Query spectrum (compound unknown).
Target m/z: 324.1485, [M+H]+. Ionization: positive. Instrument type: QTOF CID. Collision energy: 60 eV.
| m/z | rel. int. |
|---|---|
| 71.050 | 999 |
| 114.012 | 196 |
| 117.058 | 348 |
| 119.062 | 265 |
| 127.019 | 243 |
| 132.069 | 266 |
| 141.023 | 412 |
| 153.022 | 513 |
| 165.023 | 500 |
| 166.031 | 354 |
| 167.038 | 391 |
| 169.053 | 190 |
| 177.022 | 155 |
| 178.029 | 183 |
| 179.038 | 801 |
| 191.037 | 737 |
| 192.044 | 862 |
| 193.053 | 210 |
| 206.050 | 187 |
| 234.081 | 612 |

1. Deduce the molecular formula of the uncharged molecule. C16H22ClN3O2
2. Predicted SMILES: CN1CCN(c2ccc(Cl)cc2NC(=O)C2CCCO2)CC1
